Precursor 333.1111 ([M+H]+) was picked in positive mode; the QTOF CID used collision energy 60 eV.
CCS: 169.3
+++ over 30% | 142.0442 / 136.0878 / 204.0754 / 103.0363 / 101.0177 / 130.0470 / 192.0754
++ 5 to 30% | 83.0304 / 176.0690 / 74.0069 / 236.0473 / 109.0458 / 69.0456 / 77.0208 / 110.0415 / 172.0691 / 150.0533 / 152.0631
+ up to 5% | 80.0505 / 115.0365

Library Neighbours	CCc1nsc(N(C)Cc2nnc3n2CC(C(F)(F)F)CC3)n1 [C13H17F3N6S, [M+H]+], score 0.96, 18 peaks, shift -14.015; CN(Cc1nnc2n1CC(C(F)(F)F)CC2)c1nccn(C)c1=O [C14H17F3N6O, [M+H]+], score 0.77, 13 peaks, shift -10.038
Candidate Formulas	C12H15F3N6S (+2.2 ppm), C12H23F2O4PS (+4.7 ppm), C11H23ClFN2O4P (-9.0 ppm); 77 CHNOPSFCl formulas within 10 ppm
Formula	C12H15F3N6S
Fragments	204.0754 C8H9F3N3+; 142.0442 C5H8N3S+; 136.0878 C7H10N3+
Rdbe	7
Groups	trifluoromethyl
Smiles	CN(Cc1nnc2n1CC(C(F)(F)F)CC2)c1nc(C)ns1
